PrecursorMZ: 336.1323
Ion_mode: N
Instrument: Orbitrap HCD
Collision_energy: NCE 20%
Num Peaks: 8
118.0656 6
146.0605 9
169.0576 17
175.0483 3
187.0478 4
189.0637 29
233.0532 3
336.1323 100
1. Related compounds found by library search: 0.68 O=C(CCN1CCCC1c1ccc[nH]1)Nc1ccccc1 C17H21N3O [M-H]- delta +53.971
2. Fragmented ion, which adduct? [M-H]-
3. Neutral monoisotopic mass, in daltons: 337.1402
4. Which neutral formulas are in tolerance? C17H18F3N3O (-1.8 ppm), C13H25FN3O2PS (+2.0 ppm), C12H21F2N5O2S (+3.5 ppm); 22 CHNOPSFCl formulas within 5 ppm
5. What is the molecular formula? C17H18F3N3O
6. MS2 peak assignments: 189.0637 C8H8F3N2-; 169.0576 C8H7F2N2-; 146.0605 C9H8NO-
7. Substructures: amide, benzene ring, pyrazole, trifluoromethyl
8. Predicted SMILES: CC(NC(=O)Cn1nc(C(F)(F)F)cc1C1CC1)c1ccccc1
